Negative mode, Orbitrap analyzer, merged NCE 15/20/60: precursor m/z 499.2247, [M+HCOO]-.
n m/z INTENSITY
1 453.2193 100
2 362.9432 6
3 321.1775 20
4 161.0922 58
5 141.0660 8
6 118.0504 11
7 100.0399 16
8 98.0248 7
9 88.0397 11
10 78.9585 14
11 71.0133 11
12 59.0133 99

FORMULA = C17H34N4O10
SMILES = NCC1OC(OC2C(N)CC(N)C(O)C2OC2OC(CO)C(O)C2O)C(N)C(O)C1O
NAME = ribostamycin
